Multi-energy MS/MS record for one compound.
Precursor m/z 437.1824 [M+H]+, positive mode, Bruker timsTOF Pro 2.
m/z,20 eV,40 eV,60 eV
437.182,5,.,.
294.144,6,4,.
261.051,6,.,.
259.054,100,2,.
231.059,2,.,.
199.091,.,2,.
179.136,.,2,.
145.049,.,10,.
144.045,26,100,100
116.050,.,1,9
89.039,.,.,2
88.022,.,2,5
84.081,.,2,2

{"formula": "C21H26F2N4O2S", "smiles": "CN(CC(F)F)C1CCN(C(=O)C2CSCN2C(=O)c2c[nH]c3ccccc23)CC1"}
